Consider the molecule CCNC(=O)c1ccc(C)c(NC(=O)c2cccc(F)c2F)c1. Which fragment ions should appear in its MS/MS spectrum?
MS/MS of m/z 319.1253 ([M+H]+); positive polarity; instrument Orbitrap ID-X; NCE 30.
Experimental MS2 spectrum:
> 30 %	248.089 / 274.068
5–30 %	141.015 / 246.073 / 319.126
≤ 5 %	44.013 / 72.044 / 134.060
